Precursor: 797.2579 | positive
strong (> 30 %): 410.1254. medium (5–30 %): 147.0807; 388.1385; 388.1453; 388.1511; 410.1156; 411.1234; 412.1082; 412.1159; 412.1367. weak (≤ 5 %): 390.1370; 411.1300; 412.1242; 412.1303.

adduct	[2M+Na]+
neutral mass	387.1350
formula	C20H22ClN3O3
fragments	147.0807 C10H11O+
rdbe	11
smiles	COc1cccc2c1CCN(c1ncc(C(=O)N3CCOCC3)cc1Cl)C2
instrument	Bruker timsTOF Pro 2
collision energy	stepped 20/40/60 eV
ccs	270.8
